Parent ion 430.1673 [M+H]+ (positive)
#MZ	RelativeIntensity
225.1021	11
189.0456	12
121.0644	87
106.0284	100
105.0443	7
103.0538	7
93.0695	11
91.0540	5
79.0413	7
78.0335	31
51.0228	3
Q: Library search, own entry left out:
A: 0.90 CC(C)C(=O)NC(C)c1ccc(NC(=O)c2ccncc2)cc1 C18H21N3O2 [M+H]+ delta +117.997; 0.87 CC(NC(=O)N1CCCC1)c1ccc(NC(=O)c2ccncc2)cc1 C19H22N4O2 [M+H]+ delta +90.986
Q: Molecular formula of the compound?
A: C24H20FN5O2
Q: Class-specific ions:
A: 91.0540 = benzyl/tropylium
Q: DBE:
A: 17
Q: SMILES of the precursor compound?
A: CC(NC(=O)c1cn[nH]c1-c1ccccc1F)c1ccc(NC(=O)c2ccncc2)cc1
Q: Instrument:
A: Orbitrap ID-X
Q: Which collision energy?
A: 60% (normalized)
